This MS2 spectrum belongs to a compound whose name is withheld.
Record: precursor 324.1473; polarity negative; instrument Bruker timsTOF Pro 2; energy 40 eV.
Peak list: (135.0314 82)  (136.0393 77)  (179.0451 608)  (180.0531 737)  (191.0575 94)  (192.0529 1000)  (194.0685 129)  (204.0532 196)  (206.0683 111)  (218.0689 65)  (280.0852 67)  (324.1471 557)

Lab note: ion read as [M-H]-, so M = 324.1473 + 1.0073 = 325.1546 Da.
Formula: C17H19N5O2, +2.2 ppm, RDBE 11 (one of 31 candidates at 10 ppm).
Subformula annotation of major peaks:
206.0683 C8H8N5O2-, loss of C9H10
204.0532 C8H6N5O2-, loss of C9H12
194.0685 C7H8N5O2-, loss of C10H10
192.0529 C7H6N5O2-, loss of C10H12
191.0575 C8H7N4O2-, loss of C9H11N
180.0531 C6H6N5O2-, loss of C11H12
179.0451 C6H5N5O2-, loss of C11H13
Fragments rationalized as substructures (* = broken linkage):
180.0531 *N(*)c1nc2[nH]c(=O)n(C)c(=O)c2[nH]1
179.0451 *N(*)c1nc2[nH]c(=O)n(C)c(=O)c2[nH]1
The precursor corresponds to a C17H19N5O2 species with structure Cn1c(=O)[nH]c2nc(N3CCCC(c4ccccc4)C3)[nH]c2c1=O.
